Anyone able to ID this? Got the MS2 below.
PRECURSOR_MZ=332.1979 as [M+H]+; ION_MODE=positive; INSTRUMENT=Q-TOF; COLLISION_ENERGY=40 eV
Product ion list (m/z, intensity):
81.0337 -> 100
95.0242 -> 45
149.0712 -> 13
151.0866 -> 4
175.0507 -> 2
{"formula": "C18H25N3O3", "smiles": "CC(C)(C)n1cc(C(=O)N(Cc2ccco2)CC2CCCO2)cn1"}
